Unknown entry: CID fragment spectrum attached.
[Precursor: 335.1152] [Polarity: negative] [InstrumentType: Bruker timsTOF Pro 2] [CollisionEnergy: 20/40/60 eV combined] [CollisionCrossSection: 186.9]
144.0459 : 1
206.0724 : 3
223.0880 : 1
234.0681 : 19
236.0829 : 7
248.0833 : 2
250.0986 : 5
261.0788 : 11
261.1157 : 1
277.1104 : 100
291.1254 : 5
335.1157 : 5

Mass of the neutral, [M-H]- basis: 335.1152 + 1.0073 = 336.1225 Da
10 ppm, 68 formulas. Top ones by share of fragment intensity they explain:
C18H16N4O3 +0.7 ppm, 100%
C12H17N8O2P +3.8 ppm, 100%
C16H21N2O4P -4.2 ppm, 100%
Fragment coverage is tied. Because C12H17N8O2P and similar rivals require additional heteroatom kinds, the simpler C18H16N4O3 is chosen (+0.7 ppm; RDBE 13).
Annotated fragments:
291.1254 C17H15N4O-, loss of carbon dioxide (CO2)
277.1104 C16H13N4O-, loss of C2H2O2
261.0788 C15H9N4O-, loss of C3H6O2
Fragments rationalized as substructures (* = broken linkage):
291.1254 *COc1cccc(C=Cc2nccc(-c3cnn(C)c3)n2)c1
277.1104 *Oc1cccc(C=Cc2nccc(-c3cnn(C)c3)n2)c1
261.0788 *Oc1cccc(C=Cc2nccc(-c3cnn(*)c3)n2)c1
Final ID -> Cn1cc(-c2ccnc(C=Cc3cccc(OCC(=O)O)c3)n2)cn1 | C18H16N4O3
